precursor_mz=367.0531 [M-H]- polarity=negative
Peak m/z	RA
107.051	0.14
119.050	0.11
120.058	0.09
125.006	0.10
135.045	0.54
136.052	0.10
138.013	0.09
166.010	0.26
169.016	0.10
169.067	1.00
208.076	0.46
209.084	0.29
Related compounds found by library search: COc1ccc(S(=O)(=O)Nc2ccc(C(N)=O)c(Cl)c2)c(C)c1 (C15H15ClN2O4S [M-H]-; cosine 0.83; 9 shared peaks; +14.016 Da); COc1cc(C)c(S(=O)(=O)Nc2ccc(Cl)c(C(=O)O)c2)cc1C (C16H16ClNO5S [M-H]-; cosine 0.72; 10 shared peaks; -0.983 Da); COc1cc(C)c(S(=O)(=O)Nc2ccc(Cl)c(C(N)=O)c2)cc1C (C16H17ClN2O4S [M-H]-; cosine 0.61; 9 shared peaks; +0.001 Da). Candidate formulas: C16H17ClN2O4S (+1.7 ppm), C19H16ClF3S (-2.6 ppm), C13H16Cl2F2N4O2 (-4.0 ppm); 173 CHNOPSFCl formulas within 10 ppm. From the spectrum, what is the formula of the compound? C16H17ClN2O4S. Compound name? 2-chloro-4-(4-methoxy-2,5-dimethylbenzenesulfonamido)benzamide. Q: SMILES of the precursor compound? COc1cc(C)c(S(=O)(=O)Nc2ccc(C(N)=O)c(Cl)c2)cc1C. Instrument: Bruker timsTOF Pro 2. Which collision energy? 60 eV. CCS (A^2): 185.2.
